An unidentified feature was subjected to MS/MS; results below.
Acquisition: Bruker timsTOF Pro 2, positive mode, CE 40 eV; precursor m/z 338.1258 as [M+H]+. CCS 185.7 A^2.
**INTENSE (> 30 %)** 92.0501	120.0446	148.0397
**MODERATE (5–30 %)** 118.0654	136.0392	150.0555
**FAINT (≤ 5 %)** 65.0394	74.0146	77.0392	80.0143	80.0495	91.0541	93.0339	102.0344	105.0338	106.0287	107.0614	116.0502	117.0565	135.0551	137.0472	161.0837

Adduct [M+H]+ -> M = 338.1258 - 1.0073 = 337.1185 Da
Against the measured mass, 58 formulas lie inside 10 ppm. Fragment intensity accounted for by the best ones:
C14H16FN5O4 -0.3 ppm, 100%
C15H20N3O4P -1.8 ppm, 100%
C16H20ClN3O3 -2.4 ppm, 100%
C17H15N5O3 +3.1 ppm, 100%
Equal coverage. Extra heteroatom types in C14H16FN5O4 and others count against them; C17H15N5O3 stands (+3.1 ppm, RDBE 13).
My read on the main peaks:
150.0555 C8H8NO2+, loss of C9H8N4O
148.0397 C8H6NO2+, loss of C9H10N4O
120.0446 C7H6NO+, loss of C10H10N4O2
118.0654 C8H8N+, loss of C9H8N4O3
92.0501 C6H6N+, loss of C11H10N4O3
It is N-(1,3-dioxaindan-5-yl)-2-[5-(2-methylphenyl)-2H-1,2,3,4-tetrazol-2-yl]acetamide, C17H15N5O3; SMILES string Cc1ccccc1-c1nnn(CC(=O)Nc2ccc3c(c2)OCO3)n1.
